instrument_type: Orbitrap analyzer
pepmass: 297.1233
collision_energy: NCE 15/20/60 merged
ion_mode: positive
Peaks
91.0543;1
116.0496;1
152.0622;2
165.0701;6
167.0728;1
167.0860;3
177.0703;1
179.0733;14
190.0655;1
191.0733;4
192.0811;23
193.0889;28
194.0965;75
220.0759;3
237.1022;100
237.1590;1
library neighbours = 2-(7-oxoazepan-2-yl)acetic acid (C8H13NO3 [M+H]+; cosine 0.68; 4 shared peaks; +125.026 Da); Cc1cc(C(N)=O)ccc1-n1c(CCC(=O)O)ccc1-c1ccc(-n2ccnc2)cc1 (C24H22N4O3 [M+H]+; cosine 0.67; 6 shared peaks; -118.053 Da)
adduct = [M+H]+
formula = C17H16N2O3
neutral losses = C2H4O2 (acetic acid) to 237.1022
class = Dibenzazepines
smiles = CC(=O)OC1Cc2ccccc2N(C(N)=O)c2ccccc21
name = Eslicarbazepine acetate
